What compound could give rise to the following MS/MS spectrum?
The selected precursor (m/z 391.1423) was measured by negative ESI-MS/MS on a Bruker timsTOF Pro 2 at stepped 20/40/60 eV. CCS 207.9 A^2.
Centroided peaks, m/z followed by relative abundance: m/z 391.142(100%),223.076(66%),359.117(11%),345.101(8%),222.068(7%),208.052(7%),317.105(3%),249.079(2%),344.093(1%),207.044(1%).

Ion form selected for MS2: [M-H]-. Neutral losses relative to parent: CH4O (methanol) to 359.117, C3H6O2 (C3H6O2 (methyl acetate or propionic acid)) to 317.105. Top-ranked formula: C21H20N4O4. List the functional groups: amide; methoxy; benzene ring; pyridine; furan; imidazole. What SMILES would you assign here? O(C)CC(NC(=O)c1cccc(-c2c[nH]c3nc(=O)n(C)c-3c2)c1)c1ccco1.
